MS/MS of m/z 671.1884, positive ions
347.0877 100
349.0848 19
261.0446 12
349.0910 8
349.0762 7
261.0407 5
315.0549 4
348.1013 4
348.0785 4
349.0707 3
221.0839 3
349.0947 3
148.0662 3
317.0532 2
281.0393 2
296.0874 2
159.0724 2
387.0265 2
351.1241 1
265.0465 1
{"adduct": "[2M+Na]+", "formula": "C14H17ClN4O3", "precursor_ion": "C28H34Cl2N8NaO6+", "smiles": "COCc1n[nH]c(C2CCCCN2C(=O)c2ccoc2Cl)n1", "name": "1-(2-chlorofuran-3-carbonyl)-2-[3-(methoxymethyl)-1H-1,2,4-triazol-5-yl]piperidine", "instrument": "Bruker timsTOF Pro 2", "collision_energy": "60 eV", "ccs": "243.7"}
